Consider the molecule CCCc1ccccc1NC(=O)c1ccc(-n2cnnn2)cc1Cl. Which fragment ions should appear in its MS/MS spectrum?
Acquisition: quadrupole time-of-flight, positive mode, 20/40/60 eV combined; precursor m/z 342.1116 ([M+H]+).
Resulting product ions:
77.0385 8 C6H5+
94.0646 11 C6H8N+
106.0651 7 C7H8N+
123.9949 23 C6H3ClN+
134.0962 17 C9H12N+
151.0059 35
153.0216 13
179.0008 100
180.9928 12
342.1142 23 C17H17ClN5O+
Ion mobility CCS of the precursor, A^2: 193.3
